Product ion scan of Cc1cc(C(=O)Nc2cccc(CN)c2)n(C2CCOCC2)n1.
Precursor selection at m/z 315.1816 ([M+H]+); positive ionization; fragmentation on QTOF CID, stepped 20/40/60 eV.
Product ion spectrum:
214.0981: 100 C12H12N3O+ / 145.0767: 25 C9H9N2+ / 298.1555: 22 C17H20N3O2+ /
315.1821: 15 C17H23N4O2+ / 109.0402: 15 C5H5N2O+ / 243.1245: 15 C13H15N4O+ /
83.0499: 14 C5H7O+ / 132.0450: 14 C8H6NO+ / 216.1137: 11 C12H14N3O+ /
173.0717: 11 C10H9N2O+ / 159.0924: 8 C10H11N2+ / 187.0873: 7
CCS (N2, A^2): 181.9
